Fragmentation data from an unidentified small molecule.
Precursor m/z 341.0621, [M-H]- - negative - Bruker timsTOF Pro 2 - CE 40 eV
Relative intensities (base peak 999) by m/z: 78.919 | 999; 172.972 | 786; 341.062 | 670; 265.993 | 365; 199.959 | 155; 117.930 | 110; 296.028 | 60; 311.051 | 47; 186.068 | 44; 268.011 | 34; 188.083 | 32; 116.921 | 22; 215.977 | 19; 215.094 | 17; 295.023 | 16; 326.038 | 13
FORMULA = C13H19BrN4O2
SMILES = CCc1n[nH]c(C(=O)N2CC3OCCN(C)C3C2)c1Br
NAME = 5-[(4aS,7aR)-4-methyl-octahydropyrrolo[3,4-b][1,4]oxazine-6-carbonyl]-4-bromo-3-ethyl-1H-pyrazole
